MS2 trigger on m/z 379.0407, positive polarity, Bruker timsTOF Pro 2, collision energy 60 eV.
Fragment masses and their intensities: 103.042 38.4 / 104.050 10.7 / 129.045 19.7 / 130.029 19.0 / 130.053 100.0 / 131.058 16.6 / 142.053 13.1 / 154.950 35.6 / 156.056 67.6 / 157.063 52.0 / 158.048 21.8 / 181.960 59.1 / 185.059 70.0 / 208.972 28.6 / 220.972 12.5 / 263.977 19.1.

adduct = [M+H]+
neutral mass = 378.0328
formula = C15H15BrN4O3
smiles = O=C(O)C1CCN(C(=O)Nc2cnn(-c3ccccc3Br)c2)C1
